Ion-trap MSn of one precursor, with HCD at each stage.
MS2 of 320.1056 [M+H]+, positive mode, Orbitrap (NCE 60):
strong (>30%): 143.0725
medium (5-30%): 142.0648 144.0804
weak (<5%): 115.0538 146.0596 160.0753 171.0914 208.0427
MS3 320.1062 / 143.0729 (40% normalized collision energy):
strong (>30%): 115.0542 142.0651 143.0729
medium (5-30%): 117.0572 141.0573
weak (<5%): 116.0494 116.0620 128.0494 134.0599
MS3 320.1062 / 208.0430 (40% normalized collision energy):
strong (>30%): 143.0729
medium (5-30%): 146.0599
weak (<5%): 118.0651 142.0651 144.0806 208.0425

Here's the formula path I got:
C15H18N3O3S+, minus C5H9N2O3S gives C10H9N+
C15H18N3O3S+, minus C5H8N2O gives C10H10NO2S+
1. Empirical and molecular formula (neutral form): C15H17N3O3S
2. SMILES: Cc1ccc(S(=O)(=O)N(C)C2CCNC2=O)c2cccnc12
